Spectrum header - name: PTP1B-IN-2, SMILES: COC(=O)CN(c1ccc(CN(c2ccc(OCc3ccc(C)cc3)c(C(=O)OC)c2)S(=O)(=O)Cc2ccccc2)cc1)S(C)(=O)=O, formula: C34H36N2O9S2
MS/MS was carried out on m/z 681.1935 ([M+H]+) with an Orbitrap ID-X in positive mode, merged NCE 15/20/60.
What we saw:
91.0541 35 C7H7+
105.0698 7 C8H9+
118.0650 83 C8H8N+
178.0502 14
178.0865 100 C10H12NO2+
192.0659 18
256.0643 5 C11H14NO4S+
270.1130 4 C16H16NO3+
